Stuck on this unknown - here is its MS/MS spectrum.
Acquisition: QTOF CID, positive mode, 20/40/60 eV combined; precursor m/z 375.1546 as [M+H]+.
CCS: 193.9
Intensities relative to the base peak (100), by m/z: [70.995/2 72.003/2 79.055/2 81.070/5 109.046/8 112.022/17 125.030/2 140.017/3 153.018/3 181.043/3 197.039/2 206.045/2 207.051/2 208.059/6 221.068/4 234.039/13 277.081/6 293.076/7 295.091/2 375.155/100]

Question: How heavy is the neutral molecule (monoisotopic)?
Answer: 374.1464
Question: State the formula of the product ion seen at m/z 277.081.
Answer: C14H14FN2OS+
Question: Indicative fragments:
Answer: 109.046 = fluorobenzyl
Question: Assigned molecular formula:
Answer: C20H23FN2O2S
Question: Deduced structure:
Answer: Cc1nc(Cc2ccc(F)cc2)sc1C(=O)N1CCOCC12CCCC2
